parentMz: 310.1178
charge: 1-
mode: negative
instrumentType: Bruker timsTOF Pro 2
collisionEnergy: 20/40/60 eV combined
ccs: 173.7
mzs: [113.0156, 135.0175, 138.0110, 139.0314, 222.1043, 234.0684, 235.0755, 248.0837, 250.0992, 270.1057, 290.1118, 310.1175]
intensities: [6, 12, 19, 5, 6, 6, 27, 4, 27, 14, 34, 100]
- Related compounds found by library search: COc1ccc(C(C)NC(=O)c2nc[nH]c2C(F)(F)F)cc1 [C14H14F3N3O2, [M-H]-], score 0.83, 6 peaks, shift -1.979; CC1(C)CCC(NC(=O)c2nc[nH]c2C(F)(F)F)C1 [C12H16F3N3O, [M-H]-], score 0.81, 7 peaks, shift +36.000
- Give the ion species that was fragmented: [M-H]-
- Which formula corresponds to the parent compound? C15H16F3N3O
- Fragment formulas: 290.1118 C15H14F2N3O-, 250.0992 C15H12N3O-, 138.0110 C5HFN3O-
- Suggested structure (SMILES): Cc1cccc(C(C)NC(=O)c2nc[nH]c2C(F)(F)F)c1C
